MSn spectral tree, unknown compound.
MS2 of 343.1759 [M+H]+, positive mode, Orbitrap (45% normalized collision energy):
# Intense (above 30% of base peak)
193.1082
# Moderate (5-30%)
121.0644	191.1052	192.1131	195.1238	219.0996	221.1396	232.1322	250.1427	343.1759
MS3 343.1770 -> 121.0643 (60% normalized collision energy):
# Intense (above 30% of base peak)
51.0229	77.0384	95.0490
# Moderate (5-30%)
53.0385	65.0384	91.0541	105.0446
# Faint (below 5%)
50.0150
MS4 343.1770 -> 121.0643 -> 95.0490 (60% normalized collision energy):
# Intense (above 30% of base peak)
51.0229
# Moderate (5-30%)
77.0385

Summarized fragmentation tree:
C18H23N4O3+ -(C10H14N4O2)-> C8H9O+ -(C2H2)-> C6H7O+
Question: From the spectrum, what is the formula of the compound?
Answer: C18H22N4O3
Question: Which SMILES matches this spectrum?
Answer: CC(Oc1ccccc1)C(=O)NCc1nccc(N2CCOCC2)n1
